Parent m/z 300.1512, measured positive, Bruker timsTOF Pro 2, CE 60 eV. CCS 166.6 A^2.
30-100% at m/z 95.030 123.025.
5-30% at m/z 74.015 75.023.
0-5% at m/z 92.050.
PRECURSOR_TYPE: [M+H]+. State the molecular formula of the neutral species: C17H18FN3O. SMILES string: Cc1cccc(N2CCN(C(=O)c3ccc(F)cc3)CC2)n1. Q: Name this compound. 1-(4-fluorobenzoyl)-4-(6-methylpyridin-2-yl)piperazine.
